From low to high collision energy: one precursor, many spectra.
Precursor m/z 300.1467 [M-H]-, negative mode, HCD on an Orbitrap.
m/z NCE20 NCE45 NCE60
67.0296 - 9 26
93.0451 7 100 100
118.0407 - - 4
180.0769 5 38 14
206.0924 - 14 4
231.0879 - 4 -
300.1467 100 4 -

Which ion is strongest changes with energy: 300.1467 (C15H18N5O2-) at the low end, 93.0451 (C5H5N2-) at the high end.
Q: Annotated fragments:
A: 206.0924 C10H12N3O2-, 180.0769 C8H10N3O2-, 93.0451 C5H5N2-, 67.0296 C3H3N2-
Q: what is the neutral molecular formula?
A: C15H19N5O2
Q: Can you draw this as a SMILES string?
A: COCc1cc(=O)nc(N2CCN(c3ccccn3)CC2)[nH]1
